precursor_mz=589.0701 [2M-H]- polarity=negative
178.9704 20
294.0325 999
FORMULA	C9H14ClN3O4S
INSTRUMENT	Bruker timsTOF Pro 2
COLLISION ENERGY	20 eV
CCS	220.3
